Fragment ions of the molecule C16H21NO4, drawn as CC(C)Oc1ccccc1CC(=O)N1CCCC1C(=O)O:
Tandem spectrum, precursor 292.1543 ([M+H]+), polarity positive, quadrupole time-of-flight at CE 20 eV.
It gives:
250.108[100], 116.071[89], 135.045[28], 292.155[15], 107.050[12], 204.103[11], 70.066[5]
